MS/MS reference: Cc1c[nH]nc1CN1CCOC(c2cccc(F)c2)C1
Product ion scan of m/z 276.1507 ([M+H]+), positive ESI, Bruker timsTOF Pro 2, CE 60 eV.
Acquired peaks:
68.0494:16 78.0337:3 91.0548:4 95.0607:100 101.0388:5 103.0546:4 109.0450:12 118.0657:4 133.0464:4 135.0485:4 146.0539:3 148.0564:5
